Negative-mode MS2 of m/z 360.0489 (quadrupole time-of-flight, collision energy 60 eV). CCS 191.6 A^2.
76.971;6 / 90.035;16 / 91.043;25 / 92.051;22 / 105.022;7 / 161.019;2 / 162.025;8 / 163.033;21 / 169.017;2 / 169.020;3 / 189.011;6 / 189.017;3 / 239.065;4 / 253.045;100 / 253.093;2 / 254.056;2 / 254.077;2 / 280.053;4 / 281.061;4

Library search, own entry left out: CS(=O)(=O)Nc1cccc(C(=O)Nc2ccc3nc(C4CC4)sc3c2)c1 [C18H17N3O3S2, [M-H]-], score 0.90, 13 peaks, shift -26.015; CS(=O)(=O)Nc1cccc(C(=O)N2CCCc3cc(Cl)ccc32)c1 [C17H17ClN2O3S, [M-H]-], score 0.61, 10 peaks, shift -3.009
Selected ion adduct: [M-H]-
Possible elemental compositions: C18H10F3NO4 (0.0 ppm), C16H15N3O3S2 (+1.9 ppm), C10H16N7O2PS2 (+4.8 ppm), C19H8F5NO (+9.9 ppm); 128 CHNOPSFCl formulas within 10 ppm
Neutral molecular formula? C16H15N3O3S2
Which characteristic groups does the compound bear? amide, aniline nitrogen, sulfonamide, benzene ring, thiazole
Assigned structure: c12cc(NC(=O)c3cccc(NS(C)(=O)=O)c3)ccc1nc(C)s2
